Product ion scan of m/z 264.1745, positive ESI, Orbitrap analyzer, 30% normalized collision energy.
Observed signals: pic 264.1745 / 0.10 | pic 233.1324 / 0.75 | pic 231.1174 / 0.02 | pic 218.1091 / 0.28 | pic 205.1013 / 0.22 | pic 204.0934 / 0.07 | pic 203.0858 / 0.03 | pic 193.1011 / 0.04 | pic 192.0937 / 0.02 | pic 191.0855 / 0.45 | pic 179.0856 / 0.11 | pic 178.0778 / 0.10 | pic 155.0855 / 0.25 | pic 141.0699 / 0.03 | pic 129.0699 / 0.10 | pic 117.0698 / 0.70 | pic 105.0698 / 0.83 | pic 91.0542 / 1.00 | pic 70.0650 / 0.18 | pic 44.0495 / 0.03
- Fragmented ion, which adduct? [M+H]+
- Chemical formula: C19H21N
- Structure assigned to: nortriptyline
- Predicted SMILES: c1ccc2c(c1)CCc1ccccc1C2=CCCNC
